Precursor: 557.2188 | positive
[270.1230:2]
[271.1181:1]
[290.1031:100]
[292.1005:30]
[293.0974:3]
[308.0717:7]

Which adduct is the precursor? [2M+Na]+. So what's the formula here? C13H18ClN3O. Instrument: Bruker timsTOF Pro 2. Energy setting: stepped 20/40/60 eV. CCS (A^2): 228.1.
